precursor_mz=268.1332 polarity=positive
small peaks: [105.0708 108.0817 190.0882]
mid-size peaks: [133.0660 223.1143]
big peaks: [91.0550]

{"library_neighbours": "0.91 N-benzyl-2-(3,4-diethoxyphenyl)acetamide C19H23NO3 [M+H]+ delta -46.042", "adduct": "[M+H]+", "neutral_mass": "267.1259", "candidate_formulas": "C17H17NO2 (0.0 ppm), C8H19FN5O2P (-0.4 ppm), C10H17N7S (-2.6 ppm); 11 CHNOPSFCl formulas within 5 ppm", "formula": "C17H17NO2", "groups": "amide; benzene ring", "smiles": "O=C(NCc1ccccc1)C1CCOc2ccccc21", "instrument": "Orbitrap ID-X", "collision_energy": "NCE 30"}
